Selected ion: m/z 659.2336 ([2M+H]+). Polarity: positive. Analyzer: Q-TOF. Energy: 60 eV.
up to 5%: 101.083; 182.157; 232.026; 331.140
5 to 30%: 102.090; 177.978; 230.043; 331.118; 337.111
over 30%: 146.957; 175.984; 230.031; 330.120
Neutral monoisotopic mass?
329.1119
Suggest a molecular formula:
C15H23NO3S2
Which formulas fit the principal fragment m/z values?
330.120 C15H24NO3S2+, 230.031 C9H12NO2S2+, 175.984 C5H6NO2S2+, 146.957 C4H3O2S2+, 102.090 C5H12NO+, 101.083 C5H11NO+
Which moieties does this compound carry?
sulfonamide, piperidine, thiophene
Inferred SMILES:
O=S(=O)(c1ccsc1)N1CCC(OCC2CCCC2)CC1
